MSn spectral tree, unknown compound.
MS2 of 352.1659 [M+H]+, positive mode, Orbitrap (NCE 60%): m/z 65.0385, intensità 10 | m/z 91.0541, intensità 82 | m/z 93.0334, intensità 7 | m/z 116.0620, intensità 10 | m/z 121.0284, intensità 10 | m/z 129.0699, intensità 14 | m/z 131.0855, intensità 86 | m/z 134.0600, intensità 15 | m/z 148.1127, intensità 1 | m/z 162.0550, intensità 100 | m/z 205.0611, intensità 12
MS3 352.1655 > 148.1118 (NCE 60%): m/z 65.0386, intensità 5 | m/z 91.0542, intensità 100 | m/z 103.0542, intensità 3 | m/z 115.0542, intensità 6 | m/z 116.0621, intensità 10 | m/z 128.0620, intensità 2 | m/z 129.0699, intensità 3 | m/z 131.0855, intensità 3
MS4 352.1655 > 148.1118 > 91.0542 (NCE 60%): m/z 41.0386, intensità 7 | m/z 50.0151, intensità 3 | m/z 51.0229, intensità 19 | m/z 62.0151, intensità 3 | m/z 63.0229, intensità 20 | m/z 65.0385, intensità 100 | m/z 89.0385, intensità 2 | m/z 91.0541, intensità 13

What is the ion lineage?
C20H22N3O3+ -(C10H8N2O3)-> C10H14N+ -(C3H7N)-> C7H7+
MolecularFormula:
C20H21N3O3
Translate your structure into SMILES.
Cn1c(=O)oc2ccc(CNC(=O)NCC3CC3c3ccccc3)cc21
